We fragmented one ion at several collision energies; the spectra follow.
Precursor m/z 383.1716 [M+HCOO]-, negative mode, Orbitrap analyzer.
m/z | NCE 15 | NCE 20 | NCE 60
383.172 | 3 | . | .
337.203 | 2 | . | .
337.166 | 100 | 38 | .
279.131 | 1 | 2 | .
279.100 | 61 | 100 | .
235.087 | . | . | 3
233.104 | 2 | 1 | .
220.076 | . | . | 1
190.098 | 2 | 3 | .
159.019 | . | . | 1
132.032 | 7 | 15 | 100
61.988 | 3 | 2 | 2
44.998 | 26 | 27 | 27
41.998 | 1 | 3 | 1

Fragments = 337.166 C19H21N4O2-
Formula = C19H22N4O2
Smiles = CN(C)Cc1noc2ccc(NC(=O)NCCc3ccccc3)cc12
